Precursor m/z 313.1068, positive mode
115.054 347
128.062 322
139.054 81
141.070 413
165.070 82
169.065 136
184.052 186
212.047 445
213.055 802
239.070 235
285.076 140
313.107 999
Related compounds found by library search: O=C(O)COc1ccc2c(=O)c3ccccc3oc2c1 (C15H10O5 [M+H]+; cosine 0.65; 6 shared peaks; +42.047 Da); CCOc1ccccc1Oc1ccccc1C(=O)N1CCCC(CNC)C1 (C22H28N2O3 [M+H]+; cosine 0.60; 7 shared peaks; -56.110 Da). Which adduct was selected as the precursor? [M+H]+. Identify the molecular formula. C18H16O5. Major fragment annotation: 285.076 C16H13O5+, 239.070 C15H11O3+, 213.055 C13H9O3+, 212.047 C13H8O3+, 184.052 C12H8O2+. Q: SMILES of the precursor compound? CCOC(=O)C(C)Oc1ccc2c(c1)oc(=O)c1ccccc12. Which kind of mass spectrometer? Orbitrap ID-X, MSn scans merged into one pseudo-MS2. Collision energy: NCE 20/40/45/60 merged.
